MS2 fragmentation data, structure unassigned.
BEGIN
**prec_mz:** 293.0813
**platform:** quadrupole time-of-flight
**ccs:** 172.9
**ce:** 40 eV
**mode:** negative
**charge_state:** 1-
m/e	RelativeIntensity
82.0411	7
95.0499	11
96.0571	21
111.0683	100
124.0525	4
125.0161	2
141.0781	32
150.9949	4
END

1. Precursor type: [M-H]-
2. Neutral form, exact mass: 294.0884
3. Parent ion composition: C13H14ClN4O2-
4. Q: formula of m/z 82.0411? C3H4N3-
5. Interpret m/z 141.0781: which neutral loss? C8H5ClO
6. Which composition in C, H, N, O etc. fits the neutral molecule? C13H15ClN4O2
7. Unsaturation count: 8
8. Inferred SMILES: Cc1nc(C(CO)NC(=O)Cc2ccc(Cl)cc2)n[nH]1
